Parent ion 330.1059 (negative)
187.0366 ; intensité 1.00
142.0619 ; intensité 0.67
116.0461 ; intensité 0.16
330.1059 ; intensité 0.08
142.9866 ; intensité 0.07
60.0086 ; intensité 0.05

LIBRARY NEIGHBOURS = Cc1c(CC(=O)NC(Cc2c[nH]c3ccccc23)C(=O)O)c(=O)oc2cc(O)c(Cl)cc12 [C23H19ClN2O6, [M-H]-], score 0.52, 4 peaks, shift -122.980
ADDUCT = [M-H]-
FORMULA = C12H21N5O2S2
SMILES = CNC(=C[N+](=O)[O-])NCCSCc1csc(CN(C)C)n1
NAME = Axid Ar
INSTRUMENT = Orbitrap ID-X
COLLISION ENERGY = 20% (normalized)
